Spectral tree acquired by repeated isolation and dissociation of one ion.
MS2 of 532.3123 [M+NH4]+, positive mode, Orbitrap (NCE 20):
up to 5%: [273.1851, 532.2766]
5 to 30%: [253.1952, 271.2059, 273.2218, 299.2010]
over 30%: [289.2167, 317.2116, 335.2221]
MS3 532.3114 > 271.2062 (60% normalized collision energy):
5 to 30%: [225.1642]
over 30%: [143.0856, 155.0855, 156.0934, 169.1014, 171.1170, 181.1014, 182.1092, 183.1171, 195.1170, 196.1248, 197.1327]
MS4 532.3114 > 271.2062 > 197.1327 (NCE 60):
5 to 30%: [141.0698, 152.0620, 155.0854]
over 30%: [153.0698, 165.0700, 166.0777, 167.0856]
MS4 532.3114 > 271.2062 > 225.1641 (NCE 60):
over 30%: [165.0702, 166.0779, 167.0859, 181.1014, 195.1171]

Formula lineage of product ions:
C26H46NO10+ -(C7H19NO9)-> C19H27O+ -(C4H10O)-> C15H17+
C26H46NO10+ -(C7H19NO9)-> C19H27O+ -(C2H6O)-> C17H21+
FORMULA	C26H42O10
SMILES	CC1(CCOC2OC(CO)C(O)C(O)C2O)CCC23OC2(C1)C(O)CC1C(C)(C(=O)O)CCCC13C
